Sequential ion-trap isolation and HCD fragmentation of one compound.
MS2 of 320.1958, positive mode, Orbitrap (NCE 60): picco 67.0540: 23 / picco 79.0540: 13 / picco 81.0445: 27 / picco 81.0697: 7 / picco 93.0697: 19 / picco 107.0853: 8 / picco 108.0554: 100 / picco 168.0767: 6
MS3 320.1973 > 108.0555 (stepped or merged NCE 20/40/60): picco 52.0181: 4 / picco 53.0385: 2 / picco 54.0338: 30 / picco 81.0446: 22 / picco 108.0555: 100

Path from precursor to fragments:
C17H26N3O3+ -(C12H20O3)-> C5H6N3+
Question: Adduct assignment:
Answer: [M+H]+
Question: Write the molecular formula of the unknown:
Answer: C17H25N3O3
Question: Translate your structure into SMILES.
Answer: COC(=O)C1c2cn[nH]c2CN1C(=O)CCC1CCCCCC1
